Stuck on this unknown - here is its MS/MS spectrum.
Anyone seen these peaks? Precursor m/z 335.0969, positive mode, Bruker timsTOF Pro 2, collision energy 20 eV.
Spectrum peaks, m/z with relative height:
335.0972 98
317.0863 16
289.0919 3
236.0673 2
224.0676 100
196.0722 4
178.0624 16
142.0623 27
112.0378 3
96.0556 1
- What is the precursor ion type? [M+H]+
- Exact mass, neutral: 334.0889
- Major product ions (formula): 317.0863 C12H12F3N4O3+, 196.0722 C8H10N3O3+
- Name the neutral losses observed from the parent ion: H2O (water) to 317.0863
- Predicted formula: C12H13F3N4O4
- Detected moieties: carboxylic acid; amide; lactam; pyrazole; trifluoromethyl
- SMILES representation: O=C(O)Cn1ccc(NC(=O)C2CC(=O)N(CC(F)(F)F)C2)n1
- Identify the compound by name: 2-{3-[5-oxo-1-(2,2,2-trifluoroethyl)pyrrolidine-3-amido]-1H-pyrazol-1-yl}acetic acid
